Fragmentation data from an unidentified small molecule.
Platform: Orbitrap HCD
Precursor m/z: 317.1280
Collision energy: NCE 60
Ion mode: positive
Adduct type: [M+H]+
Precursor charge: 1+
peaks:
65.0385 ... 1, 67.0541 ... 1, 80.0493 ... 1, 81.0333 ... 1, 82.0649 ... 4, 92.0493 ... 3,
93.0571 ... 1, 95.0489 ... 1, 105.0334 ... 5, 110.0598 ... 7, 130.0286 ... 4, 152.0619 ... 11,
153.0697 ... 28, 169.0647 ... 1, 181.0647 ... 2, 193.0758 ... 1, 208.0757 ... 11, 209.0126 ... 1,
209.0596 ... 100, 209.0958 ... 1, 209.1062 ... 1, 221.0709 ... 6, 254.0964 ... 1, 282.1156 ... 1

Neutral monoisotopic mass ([M+H]+): 317.1280 - 1.0073 = 316.1207 Da
There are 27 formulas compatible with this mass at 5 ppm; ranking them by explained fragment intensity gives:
C10H14F2N8O2 -0.2 ppm, 99%
C20H16N2O2 -1.4 ppm, 99%
C11H18FN6O2P -1.8 ppm, 99%
C12H18ClFN6O -2.3 ppm, 81%
Tie-break: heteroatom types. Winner C20H16N2O2 (-1.4 ppm, RDBE 14); runner-up C10H14F2N8O2 needs more element kinds.
Sub-formulas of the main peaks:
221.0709 C14H9N2O+, loss of C6H8O
209.0596 C14H9O2+, loss of C6H8N2
208.0757 C14H10NO+, loss of C6H7NO
153.0697 C12H9+, loss of C8H8N2O2
152.0619 C12H8+, loss of C8H9N2O2
In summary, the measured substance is O=C(NCc1cccnc1)c1ccccc1C(=O)c1ccccc1, of composition C20H16N2O2.
